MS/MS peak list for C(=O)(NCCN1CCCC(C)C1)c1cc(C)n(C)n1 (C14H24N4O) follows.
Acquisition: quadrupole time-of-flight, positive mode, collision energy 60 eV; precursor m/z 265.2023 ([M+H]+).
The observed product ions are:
high [over 30%]: 122.0718; 123.0559
mid [5 to 30%]: 81.0447
low [up to 5%]: 166.0981
